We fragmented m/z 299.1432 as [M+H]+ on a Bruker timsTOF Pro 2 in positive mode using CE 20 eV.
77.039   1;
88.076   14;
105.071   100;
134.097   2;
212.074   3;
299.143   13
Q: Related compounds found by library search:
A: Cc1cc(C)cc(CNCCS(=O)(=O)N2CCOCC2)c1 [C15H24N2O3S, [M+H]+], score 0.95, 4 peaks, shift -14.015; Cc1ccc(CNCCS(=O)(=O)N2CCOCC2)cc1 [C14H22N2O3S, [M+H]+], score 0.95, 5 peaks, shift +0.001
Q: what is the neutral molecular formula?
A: C14H22N2O3S
Q: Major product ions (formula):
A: 212.074 C10H14NO2S+; 105.071 C8H9+; 88.076 C4H10NO+
Q: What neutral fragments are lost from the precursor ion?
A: C4H9NO (morpholine) to 212.074
Q: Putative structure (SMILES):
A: Cc1ccccc1CNCCS(=O)(=O)N1CCOCC1
